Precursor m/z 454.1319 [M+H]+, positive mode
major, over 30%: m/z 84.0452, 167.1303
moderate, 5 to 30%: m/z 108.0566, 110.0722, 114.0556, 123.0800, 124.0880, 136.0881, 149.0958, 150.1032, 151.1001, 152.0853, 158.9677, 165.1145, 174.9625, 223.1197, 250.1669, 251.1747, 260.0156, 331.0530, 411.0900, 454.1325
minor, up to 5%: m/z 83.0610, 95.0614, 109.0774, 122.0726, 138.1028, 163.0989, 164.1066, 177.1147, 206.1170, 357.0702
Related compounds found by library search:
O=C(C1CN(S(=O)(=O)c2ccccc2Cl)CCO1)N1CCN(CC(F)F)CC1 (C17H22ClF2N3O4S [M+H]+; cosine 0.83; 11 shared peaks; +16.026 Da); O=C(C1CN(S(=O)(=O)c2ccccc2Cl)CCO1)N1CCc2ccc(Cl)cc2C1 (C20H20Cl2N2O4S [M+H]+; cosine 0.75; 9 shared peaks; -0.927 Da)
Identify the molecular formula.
C19H24ClN5O4S
Compound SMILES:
Cn1cc(N2CCN(C(=O)C3CN(S(=O)(=O)c4ccccc4Cl)CCO3)CC2)cn1
Any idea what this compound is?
4-(2-chlorobenzenesulfonyl)-2-[4-(1-methyl-1H-pyrazol-4-yl)piperazine-1-carbonyl]morpholine
Instrument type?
Bruker timsTOF Pro 2
CE:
40 eV
CCS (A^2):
194.5
